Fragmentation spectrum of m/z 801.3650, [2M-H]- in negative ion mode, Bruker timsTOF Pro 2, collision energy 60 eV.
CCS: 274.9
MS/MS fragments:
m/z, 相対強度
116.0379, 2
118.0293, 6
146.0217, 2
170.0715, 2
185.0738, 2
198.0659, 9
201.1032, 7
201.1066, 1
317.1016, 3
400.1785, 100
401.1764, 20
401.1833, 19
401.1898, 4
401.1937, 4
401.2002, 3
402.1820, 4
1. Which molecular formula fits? C23H23N5O2
2. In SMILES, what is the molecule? Cn1ccnc1-c1cccc(NC(=O)c2ccccc2-c2nc(C(C)(C)C)no2)c1
